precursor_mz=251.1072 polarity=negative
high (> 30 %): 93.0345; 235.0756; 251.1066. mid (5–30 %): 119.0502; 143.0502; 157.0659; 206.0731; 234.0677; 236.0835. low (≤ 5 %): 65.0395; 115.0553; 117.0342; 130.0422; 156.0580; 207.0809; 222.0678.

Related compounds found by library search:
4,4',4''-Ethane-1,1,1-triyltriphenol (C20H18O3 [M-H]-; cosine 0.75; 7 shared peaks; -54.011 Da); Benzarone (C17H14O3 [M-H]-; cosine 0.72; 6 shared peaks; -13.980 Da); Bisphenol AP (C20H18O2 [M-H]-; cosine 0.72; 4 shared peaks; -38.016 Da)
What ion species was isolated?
[M-H]-
Monoisotopic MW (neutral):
252.1150
Candidate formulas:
C9H20N2O4S (+0.4 ppm), C17H16O2 (-2.2 ppm), C12H16F4O (+3.0 ppm), C10H13FN6O (+3.9 ppm); 9 CHNOPSFCl formulas within 5 ppm
Elemental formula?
C17H16O2
What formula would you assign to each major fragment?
157.0659 C11H9O-; 119.0502 C8H7O-; 93.0345 C6H5O-
What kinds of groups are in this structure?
phenol; benzene ring
Record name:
(-)-nyasol
SMILES:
C=CC(C=Cc1ccc(O)cc1)c1ccc(O)cc1
Which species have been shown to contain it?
Anemarrhena asphodeloides, Hypoxis angustifolia, Drimiopsis burkei, among others
Which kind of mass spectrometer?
Orbitrap ID-X, MSn scans merged into one pseudo-MS2
CE:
NCE 20/40/45/60 merged
